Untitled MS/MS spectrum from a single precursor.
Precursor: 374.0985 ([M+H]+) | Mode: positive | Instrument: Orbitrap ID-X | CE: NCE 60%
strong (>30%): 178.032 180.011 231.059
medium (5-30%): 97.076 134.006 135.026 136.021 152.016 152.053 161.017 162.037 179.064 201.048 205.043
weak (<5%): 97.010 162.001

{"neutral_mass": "373.0919", "precursor_ion": "C18H20N3O2S2+", "fragments": "231.059 C12H11N2OS+, 205.043 C10H9N2OS+, 178.032 C9H8NOS+, 161.017 C8H5N2S+, 152.016 C7H6NOS+", "formula": "C18H19N3O2S2", "rdbe": "11", "groups": "amide; alcohol; tertiary amine; benzene ring; piperazine; thiophene; thiazole", "smiles": "s1cccc1C(O)CN1CCN(C(=O)c2nc3ccccc3s2)CC1"}
